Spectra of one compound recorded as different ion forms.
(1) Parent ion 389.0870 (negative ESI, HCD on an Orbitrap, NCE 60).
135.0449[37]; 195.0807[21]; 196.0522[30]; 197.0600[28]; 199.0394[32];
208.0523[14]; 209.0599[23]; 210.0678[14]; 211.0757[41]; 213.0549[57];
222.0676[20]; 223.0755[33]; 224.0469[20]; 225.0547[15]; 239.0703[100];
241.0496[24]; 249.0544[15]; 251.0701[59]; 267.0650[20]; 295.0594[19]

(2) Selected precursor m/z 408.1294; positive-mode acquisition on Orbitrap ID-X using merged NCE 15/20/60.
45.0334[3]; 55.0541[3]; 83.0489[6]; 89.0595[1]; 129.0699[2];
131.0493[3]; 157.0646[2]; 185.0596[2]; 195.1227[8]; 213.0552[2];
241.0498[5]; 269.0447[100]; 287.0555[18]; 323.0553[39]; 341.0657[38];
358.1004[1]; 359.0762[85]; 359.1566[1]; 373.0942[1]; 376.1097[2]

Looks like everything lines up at 390.0943 from 389.0870 as [M-H]-, 390.0956 from 408.1294 as [M+NH4]+ neutral.
1. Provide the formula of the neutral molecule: C19H18O9
2. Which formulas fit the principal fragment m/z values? from the [M-H]- precursor, 295.0594 C17H11O5-, 267.0650 C16H11O4-, 135.0449 C8H7O2-
3. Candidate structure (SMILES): COCc1c(O)c(C(=O)O)c(C)c2c1OC(=O)c1c(C)cc(O)c(CO)c1O2
